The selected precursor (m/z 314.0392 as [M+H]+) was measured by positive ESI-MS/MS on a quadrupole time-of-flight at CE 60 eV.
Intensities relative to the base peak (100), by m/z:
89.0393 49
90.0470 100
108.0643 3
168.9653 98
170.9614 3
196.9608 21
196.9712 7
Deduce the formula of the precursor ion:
C13H17BrNO3+
Q: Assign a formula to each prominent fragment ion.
168.9653 C7H6Br+, 90.0470 C7H6+, 89.0393 C7H5+
What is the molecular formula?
C13H16BrNO3
Resolved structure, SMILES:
Cc1ccc(Br)c(C(=O)N2CC(O)CC2CO)c1
